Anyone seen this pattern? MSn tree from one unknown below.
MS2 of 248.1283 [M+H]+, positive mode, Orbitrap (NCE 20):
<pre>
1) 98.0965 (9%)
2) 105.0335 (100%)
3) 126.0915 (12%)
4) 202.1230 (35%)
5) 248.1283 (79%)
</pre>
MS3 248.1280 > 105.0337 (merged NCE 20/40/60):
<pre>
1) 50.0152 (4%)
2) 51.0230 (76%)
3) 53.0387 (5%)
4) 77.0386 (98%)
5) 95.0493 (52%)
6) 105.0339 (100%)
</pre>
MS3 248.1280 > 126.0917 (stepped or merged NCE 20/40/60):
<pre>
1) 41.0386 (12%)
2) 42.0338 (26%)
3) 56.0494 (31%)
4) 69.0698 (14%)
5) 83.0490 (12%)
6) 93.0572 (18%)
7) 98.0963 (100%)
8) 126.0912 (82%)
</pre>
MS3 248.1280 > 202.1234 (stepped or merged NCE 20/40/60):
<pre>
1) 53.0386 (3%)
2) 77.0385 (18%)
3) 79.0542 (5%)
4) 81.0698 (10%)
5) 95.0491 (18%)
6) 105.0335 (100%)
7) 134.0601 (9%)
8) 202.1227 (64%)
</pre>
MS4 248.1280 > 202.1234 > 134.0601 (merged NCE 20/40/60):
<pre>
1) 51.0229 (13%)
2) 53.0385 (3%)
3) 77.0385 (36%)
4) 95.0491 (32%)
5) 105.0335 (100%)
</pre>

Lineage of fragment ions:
C14H18NO3+ -(C7H13NO2)-> C7H5O+
C14H18NO3+ -(C7H6O2)-> C7H12NO+
C14H18NO3+ -(CH2O2)-> C13H16NO+ -(C5H8)-> C8H8NO+
Elemental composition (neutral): C14H17NO3
Structure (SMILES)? CC1(C(=O)O)CCN(C(=O)c2ccccc2)CC1
Common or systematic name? 1-benzoyl-4-methylpiperidine-4-carboxylic acid
